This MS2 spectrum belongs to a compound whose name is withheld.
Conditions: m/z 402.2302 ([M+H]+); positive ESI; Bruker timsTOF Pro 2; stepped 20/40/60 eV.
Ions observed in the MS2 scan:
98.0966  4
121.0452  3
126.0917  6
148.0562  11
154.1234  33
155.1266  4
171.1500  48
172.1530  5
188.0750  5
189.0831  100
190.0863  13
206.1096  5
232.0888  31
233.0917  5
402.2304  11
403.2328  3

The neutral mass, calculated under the [M+H]+ assumption, is 402.2302 - 1.0073 = 401.2229 Da.
Within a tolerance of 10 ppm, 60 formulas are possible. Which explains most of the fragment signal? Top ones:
C12H30F2N9O2P +0.3 ppm, 78%
C21H28FN5O2 +0.5 ppm, 95%
C22H32N3O2P -0.7 ppm, 82%
C14H36N5O4PS +0.9 ppm, 51%
C24H27N5O +3.4 ppm, 46%
Highest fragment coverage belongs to C21H28FN5O2, which deviates by +0.5 ppm and has RDBE 10.
Explaining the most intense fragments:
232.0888 C12H11FN3O+, loss of C9H18N2O
189.0831 C11H10FN2+, loss of C10H19N3O2
171.1500 C9H19N2O+, loss of C12H10FN3O
154.1234 C9H16NO+, loss of C12H13FN4O
126.0917 C7H12NO+, loss of C14H17FN4O
Pretty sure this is Cn1ccnc1C(NC(=O)NCCCN1CCCCCC1=O)c1cccc(F)c1 - formula checks out as C21H28FN5O2.
The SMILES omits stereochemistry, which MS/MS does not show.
